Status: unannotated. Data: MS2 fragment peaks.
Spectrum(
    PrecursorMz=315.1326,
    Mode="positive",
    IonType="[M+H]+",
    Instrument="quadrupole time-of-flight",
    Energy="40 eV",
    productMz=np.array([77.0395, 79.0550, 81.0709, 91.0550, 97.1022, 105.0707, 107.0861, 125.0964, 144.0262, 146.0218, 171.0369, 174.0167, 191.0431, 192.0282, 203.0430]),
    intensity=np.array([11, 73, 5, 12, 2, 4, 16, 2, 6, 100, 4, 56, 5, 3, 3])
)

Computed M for [M+H]+: 315.1326 - 1.0073 = 314.1253
47 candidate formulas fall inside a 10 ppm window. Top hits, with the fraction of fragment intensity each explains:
C10H15FN8O3 +0.7 ppm, 100%
C15H17F3N2O2 +3.5 ppm, 100%
C13H14N8O2 +4.3 ppm, 100%
NOTE: C15H17F3N2O2 and C13H14N8O2 tie on coverage -> reporting C15H17F3N2O2 (+3.5 ppm, RDBE 7)
The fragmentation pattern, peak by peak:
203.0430 C8H6F3N2O+, loss of C7H12O
191.0431 C7H6F3N2O+, loss of C8H12O
174.0167 C7H3F3NO+, loss of C8H15NO
171.0369 C7H5F2N2O+, loss of C8H13FO
146.0218 C6H3F3N+, loss of C9H15NO2
81.0709 C6H9+, loss of C9H9F3N2O2
Explained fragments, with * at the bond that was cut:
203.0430 *CN(*)C(=O)c1ncccc1C(F)(F)F
191.0431 *N(*)C(=O)c1ncccc1C(F)(F)F
174.0167 *C(=O)c1ncccc1C(F)(F)F
146.0218 *c1ncccc1C(F)(F)F
What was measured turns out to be O=C(c1ncccc1C(F)(F)F)N1CCC(O)C12CCCC2, i.e. C15H17F3N2O2.
Stereo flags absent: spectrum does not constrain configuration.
